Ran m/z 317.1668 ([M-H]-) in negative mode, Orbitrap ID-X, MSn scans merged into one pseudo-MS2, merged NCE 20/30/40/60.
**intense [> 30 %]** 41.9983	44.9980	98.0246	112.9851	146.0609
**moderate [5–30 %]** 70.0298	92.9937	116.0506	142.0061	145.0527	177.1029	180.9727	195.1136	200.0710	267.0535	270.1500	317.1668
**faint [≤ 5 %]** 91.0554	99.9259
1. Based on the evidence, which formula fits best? C18H23FN2O2
2. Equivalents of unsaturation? 8
3. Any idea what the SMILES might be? Cc1cccc(F)c1CNC(=O)C1CC(=O)N(C2CCCC2)C1
